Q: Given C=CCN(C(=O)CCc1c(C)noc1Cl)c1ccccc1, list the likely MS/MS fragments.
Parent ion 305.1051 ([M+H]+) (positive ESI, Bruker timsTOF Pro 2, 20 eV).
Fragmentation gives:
mz = 102.011, 112.040, 130.006, 134.097, 158.096, 170.097, 172.016, 188.107, 200.108, 215.119, 227.118, 228.103, 241.134, 264.078, 269.129, 305.105
rel. int. = 19, 28, 35, 93, 48, 19, 29, 33, 21, 14, 24, 17, 29, 17, 48, 100
